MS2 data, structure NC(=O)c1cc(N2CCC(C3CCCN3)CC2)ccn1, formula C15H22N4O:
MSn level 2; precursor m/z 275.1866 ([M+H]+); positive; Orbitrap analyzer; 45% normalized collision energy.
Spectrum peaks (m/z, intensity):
s [>30%]:
70.0651; 136.1122; 230.1654
m [5-30%]:
122.0713; 161.1074; 202.1341; 248.1760; 275.1871
